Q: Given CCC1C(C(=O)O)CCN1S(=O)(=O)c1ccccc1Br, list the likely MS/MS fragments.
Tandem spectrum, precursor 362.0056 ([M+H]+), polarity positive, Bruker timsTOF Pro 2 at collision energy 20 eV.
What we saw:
# LARGE (> 30 %)
247.9385 [C7H7BrNO2S+] / 343.9968 [C13H15BrNO3S+] / 362.0061 [C13H17BrNO4S+]
# MEDIUM (5–30 %)
154.9498 [C6H4Br+] / 188.0387 [C7H10NO3S+] / 218.9115 [C6H4BrO2S+] / 220.9269 [C6H6BrO2S+] / 316.0006 [C12H15BrNO2S+]
# SMALL (≤ 5 %)
69.0348 [C4H5O+] / 124.0771 [C7H10NO+] / 127.0766 [C7H11O2+] / 142.0861 [C7H12NO2+] / 317.9936
Collision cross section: 160.6
